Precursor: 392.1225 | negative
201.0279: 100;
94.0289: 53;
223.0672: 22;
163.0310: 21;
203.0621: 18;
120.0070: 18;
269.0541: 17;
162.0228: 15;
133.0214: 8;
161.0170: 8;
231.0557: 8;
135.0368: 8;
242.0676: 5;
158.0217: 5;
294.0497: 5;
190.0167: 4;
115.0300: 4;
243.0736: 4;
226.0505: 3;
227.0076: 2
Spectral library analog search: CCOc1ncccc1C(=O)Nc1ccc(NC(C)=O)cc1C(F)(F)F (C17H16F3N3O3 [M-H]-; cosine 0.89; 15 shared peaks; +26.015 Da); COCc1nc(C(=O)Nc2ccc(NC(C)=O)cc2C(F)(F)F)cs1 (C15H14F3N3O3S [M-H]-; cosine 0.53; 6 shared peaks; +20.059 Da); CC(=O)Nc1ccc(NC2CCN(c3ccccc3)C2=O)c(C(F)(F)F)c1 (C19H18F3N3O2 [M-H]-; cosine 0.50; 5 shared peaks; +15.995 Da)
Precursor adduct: [M-H]-
What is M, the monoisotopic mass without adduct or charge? 393.1300
Formula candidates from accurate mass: C17H15N9O3 (0.0 ppm), C19H18F3N3O3 (-0.6 ppm), C16H20ClN7O3 (-4.7 ppm); 141 CHNOPSFCl formulas within 10 ppm
Identify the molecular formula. C19H18F3N3O3
rdbe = 11
In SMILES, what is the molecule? CCOc1ncccc1C(=O)Nc1ccc(NC(=O)C2CC2)cc1C(F)(F)F
Instrument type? Bruker timsTOF Pro 2
Collision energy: 60 eV
CCS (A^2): 209.3
